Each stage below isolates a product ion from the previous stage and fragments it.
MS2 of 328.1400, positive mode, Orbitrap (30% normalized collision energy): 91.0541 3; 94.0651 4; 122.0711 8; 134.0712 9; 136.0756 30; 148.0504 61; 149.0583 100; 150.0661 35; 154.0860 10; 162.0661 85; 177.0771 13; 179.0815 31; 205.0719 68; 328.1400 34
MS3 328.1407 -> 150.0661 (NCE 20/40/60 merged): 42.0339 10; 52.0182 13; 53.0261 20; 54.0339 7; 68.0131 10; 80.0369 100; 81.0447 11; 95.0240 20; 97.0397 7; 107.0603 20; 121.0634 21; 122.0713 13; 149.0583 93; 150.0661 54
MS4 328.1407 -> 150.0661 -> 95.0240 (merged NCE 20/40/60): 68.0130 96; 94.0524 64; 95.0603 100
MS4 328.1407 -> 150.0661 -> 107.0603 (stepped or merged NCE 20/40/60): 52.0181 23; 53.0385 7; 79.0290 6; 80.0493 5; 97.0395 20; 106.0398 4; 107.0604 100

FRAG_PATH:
C16H18N5O3+ -(C9H10N2O2)-> C7H8N3O+ -(C3H5N)-> C4H3N2O+
C16H18N5O3+ -(C9H10N2O2)-> C7H8N3O+ -(CHNO)-> C6H7N2+
adduct	[M+H]+
formula	C16H17N5O3
smiles	CC1(c2cnccn2)NC(=O)N(Cc2noc3c2CCCC3)C1=O
